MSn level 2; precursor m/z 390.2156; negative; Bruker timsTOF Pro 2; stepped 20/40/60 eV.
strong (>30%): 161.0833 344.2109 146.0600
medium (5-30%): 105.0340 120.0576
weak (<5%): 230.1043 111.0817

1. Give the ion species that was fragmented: [M+HCOO]-
2. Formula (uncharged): C18H27N5O2
3. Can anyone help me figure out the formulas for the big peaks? 344.2109 C18H26N5O2-; 230.1043 C11H12N5O-; 161.0833 C8H9N4-; 111.0817 C7H11O-
4. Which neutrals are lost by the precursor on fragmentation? CH2O2 (formic acid from the adduct) to 344.2109
5. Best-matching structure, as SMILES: Cc1nn(C)c2ncc(NC(=O)NCCOC3CCCCC3C)cc12
